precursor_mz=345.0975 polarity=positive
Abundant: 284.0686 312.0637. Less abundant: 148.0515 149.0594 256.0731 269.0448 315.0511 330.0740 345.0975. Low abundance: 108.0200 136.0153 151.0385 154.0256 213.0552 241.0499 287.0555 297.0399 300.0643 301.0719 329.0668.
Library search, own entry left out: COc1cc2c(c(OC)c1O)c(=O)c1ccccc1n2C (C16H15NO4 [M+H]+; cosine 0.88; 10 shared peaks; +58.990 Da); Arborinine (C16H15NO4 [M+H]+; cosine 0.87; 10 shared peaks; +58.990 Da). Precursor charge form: [M+H]+. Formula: C18H16O7. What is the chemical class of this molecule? Flavonoids / O-methylated flavonoids. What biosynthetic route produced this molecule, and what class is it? Shikimates and Phenylpropanoids / Flavonoids / Flavones. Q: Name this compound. Eupatorin. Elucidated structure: COc1ccc(-c2cc(=O)c3c(O)c(OC)c(OC)cc3o2)cc1O. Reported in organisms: Salvia plebeia, Orthosiphon grandiflorus, among others. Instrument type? Orbitrap ID-X. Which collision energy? NCE 45%.
